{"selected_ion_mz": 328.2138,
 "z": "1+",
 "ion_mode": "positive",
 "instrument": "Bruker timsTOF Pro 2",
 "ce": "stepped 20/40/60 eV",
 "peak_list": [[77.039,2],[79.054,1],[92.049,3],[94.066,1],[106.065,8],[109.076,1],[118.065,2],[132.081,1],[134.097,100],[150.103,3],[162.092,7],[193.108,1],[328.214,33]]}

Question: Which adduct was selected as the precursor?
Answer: [M+H]+
Question: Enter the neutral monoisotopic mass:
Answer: 327.2059
Question: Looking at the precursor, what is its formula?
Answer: C18H26N5O+
Question: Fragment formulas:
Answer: 162.092 C10H12NO+, 134.097 C9H12N+, 106.065 C7H8N+
Question: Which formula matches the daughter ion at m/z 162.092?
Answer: C10H12NO+
Question: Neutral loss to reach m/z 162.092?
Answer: C8H14N4
Question: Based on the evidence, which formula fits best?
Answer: C18H25N5O
Question: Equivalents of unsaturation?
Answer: 9
Question: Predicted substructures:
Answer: amide; primary amine; pyridine; pyrrolidine; imidazole
Question: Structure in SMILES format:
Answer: Cc1ccnc(C(C)(C)C(=O)N2CC(N)C(c3cn(C)cn3)C2)c1
